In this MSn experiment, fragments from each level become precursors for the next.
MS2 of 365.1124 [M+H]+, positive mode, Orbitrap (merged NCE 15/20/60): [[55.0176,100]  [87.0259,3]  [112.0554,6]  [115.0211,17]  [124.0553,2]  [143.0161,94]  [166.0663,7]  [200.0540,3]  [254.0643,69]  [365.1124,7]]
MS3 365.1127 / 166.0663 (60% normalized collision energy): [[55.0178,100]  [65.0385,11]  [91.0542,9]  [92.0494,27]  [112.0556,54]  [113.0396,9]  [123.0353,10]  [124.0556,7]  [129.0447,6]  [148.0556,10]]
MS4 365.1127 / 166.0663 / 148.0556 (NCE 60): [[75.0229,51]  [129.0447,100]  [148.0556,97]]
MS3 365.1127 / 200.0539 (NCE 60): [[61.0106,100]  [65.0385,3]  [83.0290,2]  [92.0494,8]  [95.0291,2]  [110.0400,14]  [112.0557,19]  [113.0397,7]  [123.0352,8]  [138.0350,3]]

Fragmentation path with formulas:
C18H19F2N2O2S+, minus C9H10FNOS gives C9H9FNO+, minus H2O gives C9H7FN+
C18H19F2N2O2S+, minus C9H8FNO gives C9H11FNOS+
Formula	C18H18F2N2O2S
Smiles	O=C(CCSCCC(=O)Nc1cccc(F)c1)Nc1cccc(F)c1
